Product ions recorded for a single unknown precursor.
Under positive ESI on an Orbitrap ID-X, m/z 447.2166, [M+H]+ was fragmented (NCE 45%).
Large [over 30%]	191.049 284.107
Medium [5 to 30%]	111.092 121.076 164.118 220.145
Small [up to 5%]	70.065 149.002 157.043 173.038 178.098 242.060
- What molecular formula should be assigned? C21H30N6O3S
- How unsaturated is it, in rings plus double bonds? 10
- Functional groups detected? amide, aniline nitrogen, sulfonamide, pyridine, piperidine, piperazine, imidazole
- SMILES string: CC(C)n1cnc(S(=O)(=O)N2CCCC(C(=O)N3CCN(c4ccccn4)CC3)C2)c1
- Title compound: 1-(1-{[1-(PROPAN-2-YL)-1H-IMIDAZOL-4-YL]SULFONYL}PIPERIDINE-3-CARBONYL)-4-(PYRIDIN-2-YL)PIPERAZINE
